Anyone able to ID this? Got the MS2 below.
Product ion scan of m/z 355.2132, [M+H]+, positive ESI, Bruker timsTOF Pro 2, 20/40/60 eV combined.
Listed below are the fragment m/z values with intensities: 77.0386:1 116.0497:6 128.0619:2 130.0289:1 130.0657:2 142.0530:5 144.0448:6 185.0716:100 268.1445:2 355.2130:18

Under [M+H]+, neutral M equals 355.2132 - 1.0073 = 354.2059 Da.
Entry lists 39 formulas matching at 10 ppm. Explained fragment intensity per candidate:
C20H26N4O2 +1.0 ppm, 99%
C10H24F2N10O2 +2.1 ppm, 83%
C15H27ClN8 +3.4 ppm, 92%
C20H26N4O2 was retained as the molecular formula: +1.0 ppm, RDBE 10, best fragment agreement.
Peak-by-peak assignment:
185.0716 C11H9N2O+, loss of C9H18N2O
142.0530 C9H6N2+, loss of C11H21N2O2
Which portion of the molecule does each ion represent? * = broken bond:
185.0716 *C(=O)c1cn(C)nc1-c1ccccc1
142.0530 *c1cn(*)nc1-c1ccccc1
All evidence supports C20H26N4O2 with the connectivity CC1C(N2CCOCC2)CCN1C(=O)c1cn(C)nc1-c1ccccc1.
